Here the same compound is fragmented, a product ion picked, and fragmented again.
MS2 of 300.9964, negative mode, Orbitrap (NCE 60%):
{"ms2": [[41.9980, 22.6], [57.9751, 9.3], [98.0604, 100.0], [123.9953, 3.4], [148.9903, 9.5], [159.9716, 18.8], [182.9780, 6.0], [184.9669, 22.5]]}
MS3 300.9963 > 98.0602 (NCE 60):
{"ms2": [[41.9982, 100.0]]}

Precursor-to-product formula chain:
C12H11Cl2N2OS- -(C7H3Cl2NS)-> C5H8NO-
Adduct	[M-H]-
Formula	C12H12Cl2N2OS
Smiles	O=C(NC(=S)Nc1ccc(Cl)cc1Cl)C1CCC1
